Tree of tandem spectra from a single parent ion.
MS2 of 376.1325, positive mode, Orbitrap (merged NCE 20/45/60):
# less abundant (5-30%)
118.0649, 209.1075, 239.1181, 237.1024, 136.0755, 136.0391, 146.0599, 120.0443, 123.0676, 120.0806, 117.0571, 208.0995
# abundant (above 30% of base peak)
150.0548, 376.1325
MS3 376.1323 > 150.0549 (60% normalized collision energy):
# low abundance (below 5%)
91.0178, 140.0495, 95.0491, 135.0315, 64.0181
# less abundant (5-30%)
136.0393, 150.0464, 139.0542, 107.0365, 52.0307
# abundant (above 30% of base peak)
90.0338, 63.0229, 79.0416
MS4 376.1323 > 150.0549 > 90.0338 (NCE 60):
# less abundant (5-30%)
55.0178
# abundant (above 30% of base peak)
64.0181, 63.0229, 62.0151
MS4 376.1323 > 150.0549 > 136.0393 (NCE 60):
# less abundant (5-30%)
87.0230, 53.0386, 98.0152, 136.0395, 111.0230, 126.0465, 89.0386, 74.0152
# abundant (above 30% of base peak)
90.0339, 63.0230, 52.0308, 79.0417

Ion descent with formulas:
C18H22N3O4S+ -(C10H14N2O2S)-> C8H8NO2+ -(C2H4O2)-> C6H4N+
C18H22N3O4S+ -(C10H14N2O2S)-> C8H8NO2+ -(CH2)-> C7H6NO2+
{"adduct": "[M+H]+", "formula": "C18H21N3O4S", "smiles": "CCNS(=O)(=O)c1ccc2c(c1)N(C(=O)Cc1ccc(OC)cn1)CC2"}
